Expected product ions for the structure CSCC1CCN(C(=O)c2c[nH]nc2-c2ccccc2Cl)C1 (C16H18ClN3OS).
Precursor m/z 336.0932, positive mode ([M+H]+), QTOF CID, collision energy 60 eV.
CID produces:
84.0808 17 C5H10N+
111.0000 31 C6H4Cl+
114.0344 16
122.9998 31
138.0110 12
142.0525 19 C9H6N2+
149.0157 33
150.0108 92
163.9906 13
170.0478 18
178.0060 100
205.0168 87 C10H6ClN2O+
CCS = 175.2
